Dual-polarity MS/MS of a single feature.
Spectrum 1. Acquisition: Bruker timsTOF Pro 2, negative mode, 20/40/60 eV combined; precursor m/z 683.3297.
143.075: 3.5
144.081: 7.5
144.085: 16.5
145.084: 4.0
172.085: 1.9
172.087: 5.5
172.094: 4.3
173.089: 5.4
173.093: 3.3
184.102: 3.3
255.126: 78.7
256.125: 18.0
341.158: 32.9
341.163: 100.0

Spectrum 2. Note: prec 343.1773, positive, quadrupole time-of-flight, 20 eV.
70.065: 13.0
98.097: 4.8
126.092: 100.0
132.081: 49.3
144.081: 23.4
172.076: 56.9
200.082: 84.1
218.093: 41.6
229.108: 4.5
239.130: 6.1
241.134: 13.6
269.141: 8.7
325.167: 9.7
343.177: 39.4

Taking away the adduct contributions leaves 342.1685 from 683.3297 as [2M-H]-; 342.1700 from 343.1773 as [M+H]+.
Q: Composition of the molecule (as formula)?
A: C18H22N4O3
Q: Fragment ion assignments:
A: from the [2M-H]- precursor, 341.163 C18H21N4O3-, 255.126 C14H15N4O-, 172.087 C10H10N3-
Q: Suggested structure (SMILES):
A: Cc1ccc(-n2nnc(C(=O)N(CC(C)C(=O)O)C3CC3)c2C)cc1
Q: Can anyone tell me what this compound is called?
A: 3-{N-cyclopropyl-1-[5-methyl-1-(4-methylphenyl)-1H-1,2,3-triazol-4-yl]formamido}-2-methylpropanoic acid
